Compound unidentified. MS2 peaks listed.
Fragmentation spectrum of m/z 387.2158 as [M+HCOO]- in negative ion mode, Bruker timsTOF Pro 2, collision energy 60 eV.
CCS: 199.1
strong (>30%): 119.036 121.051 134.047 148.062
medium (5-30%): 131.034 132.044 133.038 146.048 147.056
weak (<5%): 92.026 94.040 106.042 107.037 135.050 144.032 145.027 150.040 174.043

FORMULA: C18H26N6O
SMILES: CC1(C)C2CCC(CCNC(=O)Cn3cnc4c(N)ncnc43)C1C2
NAME: 2-(6-amino-9H-purin-9-yl)-N-{2-[(1S,2S,5S)-6,6-dimethylbicyclo[3.1.1]heptan-2-yl]ethyl}acetamide
